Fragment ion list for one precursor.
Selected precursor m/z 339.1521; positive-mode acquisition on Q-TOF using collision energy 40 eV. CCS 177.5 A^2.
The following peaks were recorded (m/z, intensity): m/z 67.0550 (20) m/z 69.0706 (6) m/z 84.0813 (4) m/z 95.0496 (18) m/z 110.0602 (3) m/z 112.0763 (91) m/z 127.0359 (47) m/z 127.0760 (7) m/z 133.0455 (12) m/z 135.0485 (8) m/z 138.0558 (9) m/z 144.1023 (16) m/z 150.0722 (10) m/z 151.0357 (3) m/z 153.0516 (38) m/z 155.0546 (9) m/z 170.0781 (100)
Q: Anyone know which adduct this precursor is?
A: [M+H]+
Q: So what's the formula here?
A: C17H20F2N2O3
Q: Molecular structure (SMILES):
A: COC(=O)C1CCC(NC(=O)NC2CC2c2c(F)cccc2F)C1
